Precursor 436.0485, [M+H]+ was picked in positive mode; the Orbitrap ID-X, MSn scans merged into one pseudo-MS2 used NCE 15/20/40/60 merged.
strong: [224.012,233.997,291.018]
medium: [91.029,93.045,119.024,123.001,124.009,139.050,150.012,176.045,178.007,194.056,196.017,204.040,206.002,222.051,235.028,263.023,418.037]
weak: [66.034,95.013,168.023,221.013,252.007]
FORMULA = C17H14ClN5O5S
SMILES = O=C(O)CCc1nc2c(=O)[nH]c(SCC(=O)Nc3cccc(Cl)c3)nc2[nH]c1=O
